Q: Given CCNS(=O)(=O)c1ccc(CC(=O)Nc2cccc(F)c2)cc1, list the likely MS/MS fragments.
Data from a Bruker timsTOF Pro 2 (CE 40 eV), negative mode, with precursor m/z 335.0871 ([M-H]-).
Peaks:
90.048 , 12 [C7H6-]
106.043 , 6
107.005 , 19
154.009 , 100
198.060 , 16 [C9H12NO2S-]
224.039 , 2 [C10H10NO3S-]
